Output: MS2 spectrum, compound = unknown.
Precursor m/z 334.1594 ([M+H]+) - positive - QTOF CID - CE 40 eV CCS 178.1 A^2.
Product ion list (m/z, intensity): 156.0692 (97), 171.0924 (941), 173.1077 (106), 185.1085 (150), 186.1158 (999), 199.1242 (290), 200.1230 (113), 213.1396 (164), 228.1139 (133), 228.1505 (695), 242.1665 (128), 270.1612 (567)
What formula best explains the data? C17H23N3O2S. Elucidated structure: CC(CS(C)=O)N(C)C(=O)c1cc(N(C)C)c2ccccc2n1.
